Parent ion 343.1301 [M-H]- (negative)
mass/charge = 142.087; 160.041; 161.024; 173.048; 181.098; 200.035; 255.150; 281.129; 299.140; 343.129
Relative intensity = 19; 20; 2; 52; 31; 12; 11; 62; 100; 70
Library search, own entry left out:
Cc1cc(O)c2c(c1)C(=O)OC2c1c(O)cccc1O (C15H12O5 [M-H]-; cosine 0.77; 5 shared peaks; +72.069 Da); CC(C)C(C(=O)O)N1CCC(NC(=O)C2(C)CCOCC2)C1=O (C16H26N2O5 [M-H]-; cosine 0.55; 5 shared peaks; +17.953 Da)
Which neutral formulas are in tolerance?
C18H20N2O5 (+0.4 ppm), C10H24N4O7S (+2.3 ppm), C15H30Cl2O2S (+8.8 ppm); 71 CHNOPSFCl formulas within 10 ppm
Which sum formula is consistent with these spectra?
C18H20N2O5
What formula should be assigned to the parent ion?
C18H19N2O5-
Which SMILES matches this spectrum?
Cc1ccc2c(c1)C(=O)N(CC(=O)N1CCCC(C)C1C(=O)O)C2=O
State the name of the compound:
3-methyl-1-[2-(5-methyl-1,3-dioxo-2,3-dihydro-1H-isoindol-2-yl)acetyl]piperidine-2-carboxylic acid
Which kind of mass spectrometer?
Bruker timsTOF Pro 2
CE:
20 eV
Collision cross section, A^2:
199.0
